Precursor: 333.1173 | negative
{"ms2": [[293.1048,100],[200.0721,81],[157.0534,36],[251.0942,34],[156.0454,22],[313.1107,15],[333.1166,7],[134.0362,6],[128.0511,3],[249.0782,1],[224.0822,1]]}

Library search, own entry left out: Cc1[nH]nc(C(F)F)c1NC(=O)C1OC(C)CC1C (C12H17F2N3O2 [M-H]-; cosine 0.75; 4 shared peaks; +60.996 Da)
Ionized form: [M-H]-
Which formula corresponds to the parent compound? C16H16F2N4O2
RDBE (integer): 10
Functional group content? amide, benzene ring, pyrazole
Structure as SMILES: CC(=O)N1CCc2cc(C(=O)Nc3c(C(F)F)n[nH]c3C)ccc21
Instrument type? Bruker timsTOF Pro 2
Which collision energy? stepped 20/40/60 eV
CCS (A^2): 181.5
